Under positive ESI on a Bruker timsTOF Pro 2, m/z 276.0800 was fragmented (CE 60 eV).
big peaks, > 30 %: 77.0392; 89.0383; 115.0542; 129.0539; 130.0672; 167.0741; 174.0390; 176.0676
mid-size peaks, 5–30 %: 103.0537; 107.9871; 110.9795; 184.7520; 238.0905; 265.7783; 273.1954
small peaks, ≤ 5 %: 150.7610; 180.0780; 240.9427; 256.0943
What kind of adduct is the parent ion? [M+H]+
What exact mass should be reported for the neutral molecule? 275.0728
Neutral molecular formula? C13H13N3O2S
2D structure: O=C(O)c1cccc2c1CCCN2Cc1cnns1
